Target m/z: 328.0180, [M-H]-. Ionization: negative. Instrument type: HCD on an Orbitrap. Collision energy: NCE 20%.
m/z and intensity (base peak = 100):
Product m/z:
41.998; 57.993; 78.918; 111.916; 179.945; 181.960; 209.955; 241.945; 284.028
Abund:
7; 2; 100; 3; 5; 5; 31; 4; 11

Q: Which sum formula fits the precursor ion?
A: C13H15BrNO4-
Q: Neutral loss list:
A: CO2 (carbon dioxide) to 284.028
Q: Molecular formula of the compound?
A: C13H16BrNO4
Q: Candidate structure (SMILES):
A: O(C(=O)NC(C(=O)O)c1ccc(Br)cc1)C(C)(C)C
